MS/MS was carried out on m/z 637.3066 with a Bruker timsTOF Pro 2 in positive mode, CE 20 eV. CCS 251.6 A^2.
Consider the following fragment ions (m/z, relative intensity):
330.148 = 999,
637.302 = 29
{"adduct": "[2M+Na]+", "formula": "C17H22FNO3", "precursor_ion": "C34H44F2N2NaO6+", "fragments": "330.148 C17H22FNNaO3+"}
